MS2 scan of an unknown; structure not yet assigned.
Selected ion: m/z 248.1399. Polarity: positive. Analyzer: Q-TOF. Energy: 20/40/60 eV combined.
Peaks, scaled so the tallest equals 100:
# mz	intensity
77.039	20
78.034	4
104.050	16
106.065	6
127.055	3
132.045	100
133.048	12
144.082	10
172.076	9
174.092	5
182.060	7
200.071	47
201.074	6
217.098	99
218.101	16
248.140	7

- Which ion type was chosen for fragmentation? [M+H]+
- Formula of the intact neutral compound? C13H17N3O2
- Give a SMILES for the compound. CNCc1cccc(NC(=O)C2(C(N)=O)CC2)c1
